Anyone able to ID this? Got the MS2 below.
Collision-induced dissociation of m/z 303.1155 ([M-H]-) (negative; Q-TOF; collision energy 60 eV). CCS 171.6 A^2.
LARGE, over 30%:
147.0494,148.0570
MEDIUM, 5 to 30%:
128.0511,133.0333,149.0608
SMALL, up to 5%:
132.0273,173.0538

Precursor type [M-H]-; M(neutral) = 303.1155 + 1.0073 = 304.1228 Da.
Of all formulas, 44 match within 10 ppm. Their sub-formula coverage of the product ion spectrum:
C9H17FN8OS -0.8 ppm, 100%
C16H17FN2O3 +1.5 ppm, 100%
C10H18FN6O2P +4.9 ppm, 100%
C9H14F2N8O2 +6.6 ppm, 100%
Tied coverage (C16H17FN2O3 / C9H14F2N8O2). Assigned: C16H17FN2O3 | +1.5 ppm | RDBE 9
Peak-by-peak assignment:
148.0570 C9H7FN-, loss of C7H9NO3
147.0494 C9H6FN-, loss of C7H10NO3
133.0333 C8H4FN-, loss of C8H12NO3
128.0511 C9H6N-, loss of C7H10FNO3
Substructure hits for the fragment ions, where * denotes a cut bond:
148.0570 *c1cc2c(C)ccc(F)c2[nH]1
147.0494 *c1cc2c(C)ccc(F)c2[nH]1
133.0333 *c1cc2c(*)ccc(F)c2[nH]1
128.0511 *c1cc2c(C)ccc(*)c2[nH]1
Answer: C16H17FN2O3, Cc1ccc(F)c2[nH]c(C(=O)N3CCC(C)(C(=O)O)C3)cc12
